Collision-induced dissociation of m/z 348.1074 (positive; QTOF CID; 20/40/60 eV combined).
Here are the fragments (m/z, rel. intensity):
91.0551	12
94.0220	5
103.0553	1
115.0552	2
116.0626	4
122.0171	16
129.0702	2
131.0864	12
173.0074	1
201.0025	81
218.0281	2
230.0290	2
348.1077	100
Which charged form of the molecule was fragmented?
[M+H]+
m/z 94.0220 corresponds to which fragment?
C6H3F+
What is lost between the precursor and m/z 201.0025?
C10H13N
MolecularFormula:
C18H18FNO3S
How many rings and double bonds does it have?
10
Groups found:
amide, benzene ring, pyrrolidine, aryl fluoride
Tentative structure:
c1(F)ccc(S(C)(=O)=O)cc1C(=O)N1CCC(c2ccccc2)C1
Putative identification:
1-(2-fluoro-5-methanesulfonylbenzoyl)-3-phenylpyrrolidine
